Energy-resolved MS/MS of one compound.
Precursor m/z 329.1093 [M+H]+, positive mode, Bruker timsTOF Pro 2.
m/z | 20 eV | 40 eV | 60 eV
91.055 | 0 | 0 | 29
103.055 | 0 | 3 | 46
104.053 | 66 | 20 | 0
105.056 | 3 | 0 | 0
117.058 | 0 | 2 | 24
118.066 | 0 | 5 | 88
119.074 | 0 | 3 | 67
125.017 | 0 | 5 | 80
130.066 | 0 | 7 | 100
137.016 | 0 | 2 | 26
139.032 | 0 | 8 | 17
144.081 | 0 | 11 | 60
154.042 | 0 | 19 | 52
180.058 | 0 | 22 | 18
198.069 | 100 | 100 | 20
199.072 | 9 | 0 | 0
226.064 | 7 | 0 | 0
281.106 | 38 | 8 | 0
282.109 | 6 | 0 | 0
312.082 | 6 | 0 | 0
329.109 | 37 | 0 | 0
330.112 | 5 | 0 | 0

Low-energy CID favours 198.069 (C10H13ClNO+), whereas high-energy CID favours 130.066 (C9H8N+).
Fragments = 281.106 C14H18ClN2O2+, 198.069 C10H13ClNO+, 180.058 C10H11ClN+, 154.042 C8H9ClN+, 144.081 C10H10N+, 139.032 C6H7N2S+, 137.016 C8H6Cl+, 130.066 C9H8N+
Formula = C15H21ClN2O2S
Smiles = CSCCC(N)C(=O)N1CCOC(c2ccccc2Cl)C1
